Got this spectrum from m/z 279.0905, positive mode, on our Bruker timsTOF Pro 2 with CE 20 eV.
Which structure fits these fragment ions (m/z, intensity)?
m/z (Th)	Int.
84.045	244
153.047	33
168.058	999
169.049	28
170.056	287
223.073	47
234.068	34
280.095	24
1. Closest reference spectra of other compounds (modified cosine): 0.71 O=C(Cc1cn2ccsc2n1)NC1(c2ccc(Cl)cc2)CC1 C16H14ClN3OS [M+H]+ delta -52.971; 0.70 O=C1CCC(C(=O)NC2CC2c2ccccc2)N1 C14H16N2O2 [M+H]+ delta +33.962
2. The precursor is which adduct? [M+H-CH3OH]+
3. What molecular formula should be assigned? C15H19ClN2O3
4. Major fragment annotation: 234.068 C13H13ClNO+; 168.058 C9H11ClN+; 153.047 C9H10Cl+; 84.045 C4H6NO+
5. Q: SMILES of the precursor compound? COC(c1ccc(Cl)cc1)C(C)NC(=O)C1CCC(=O)N1
